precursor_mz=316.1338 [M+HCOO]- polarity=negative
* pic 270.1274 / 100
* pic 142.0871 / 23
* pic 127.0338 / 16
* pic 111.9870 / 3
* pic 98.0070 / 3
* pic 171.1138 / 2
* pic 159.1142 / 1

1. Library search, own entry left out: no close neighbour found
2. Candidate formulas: C12H21N3O2S (+0.6 ppm), C11H23ClFNO3 (+2.0 ppm), C8H21N3O7 (-8.7 ppm), C12H18FN3O3 (+8.8 ppm); 18 CHNOPSFCl formulas within 10 ppm
3. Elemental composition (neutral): C12H21N3O2S
4. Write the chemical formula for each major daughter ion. 270.1274 C12H20N3O2S-; 142.0871 C7H12NO2-; 127.0338 C5H7N2S-
5. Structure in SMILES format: Cc1ncc(CNC(=O)NC(CO)CC(C)C)s1
6. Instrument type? Bruker timsTOF Pro 2
7. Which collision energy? stepped 20/40/60 eV
8. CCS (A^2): 178.1
